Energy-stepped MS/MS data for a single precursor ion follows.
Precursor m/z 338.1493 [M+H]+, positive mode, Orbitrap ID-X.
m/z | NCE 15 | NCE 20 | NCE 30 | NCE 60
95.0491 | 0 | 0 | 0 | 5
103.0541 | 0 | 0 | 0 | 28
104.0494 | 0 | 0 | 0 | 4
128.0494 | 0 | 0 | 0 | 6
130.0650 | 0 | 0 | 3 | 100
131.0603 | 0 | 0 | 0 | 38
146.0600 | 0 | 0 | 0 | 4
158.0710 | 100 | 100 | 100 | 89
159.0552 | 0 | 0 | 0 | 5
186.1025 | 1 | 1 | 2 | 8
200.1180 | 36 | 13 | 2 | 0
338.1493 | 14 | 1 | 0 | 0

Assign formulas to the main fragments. 200.1180 C12H14N3+; 158.0710 C9H8N3+. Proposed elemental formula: C19H19N3O3. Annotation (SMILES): CC(C)n1nccc1-c1ncccc1COc1cccc(O)c1C=O. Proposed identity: Voxelotor.
